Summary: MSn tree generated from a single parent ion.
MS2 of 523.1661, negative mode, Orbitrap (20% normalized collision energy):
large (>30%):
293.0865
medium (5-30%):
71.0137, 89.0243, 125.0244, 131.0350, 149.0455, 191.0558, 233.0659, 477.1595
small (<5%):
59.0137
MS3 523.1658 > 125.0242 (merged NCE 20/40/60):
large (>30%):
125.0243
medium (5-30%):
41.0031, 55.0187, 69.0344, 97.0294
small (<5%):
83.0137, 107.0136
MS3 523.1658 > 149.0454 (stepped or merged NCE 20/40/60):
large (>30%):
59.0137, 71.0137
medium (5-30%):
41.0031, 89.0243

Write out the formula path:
C21H31O15- -(C15H26O12)-> C6H5O3-
C21H31O15- -(C16H22O10)-> C5H9O5-
Adduct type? [M+HCOO]-
Determine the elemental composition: C20H30O13
Superclass/class: Carbohydrates and carbohydrate conjugates
Annotation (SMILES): O(c1cc(OC)c(OC)c(OC)c1)C1OC(COC2OCC(O)C(O)C2O)C(O)C(O)C1O
